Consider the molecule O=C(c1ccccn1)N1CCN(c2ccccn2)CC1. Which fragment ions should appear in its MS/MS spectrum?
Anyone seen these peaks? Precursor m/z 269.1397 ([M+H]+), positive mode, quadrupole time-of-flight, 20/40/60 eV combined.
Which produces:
(269.1403,100%) [C15H17N4O+] / (78.0342,100%) [C5H4N+] / (149.0717,64%) [C8H9N2O+] / (121.0767,43%) [C7H9N2+] / (105.0456,26%) [C6H5N2+] / (106.0294,15%) [C6H4NO+] / (226.0981,11%) [C13H12N3O+] / (251.1295,7%) [C15H15N4+] / (175.0879,4%) [C10H11N2O+] / (119.0610,3%) [C7H7N2+] / (147.0927,3%) [C9H11N2+] / (145.0765,2%) [C9H9N2+] / (94.0659,2%)
CCS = 154.1
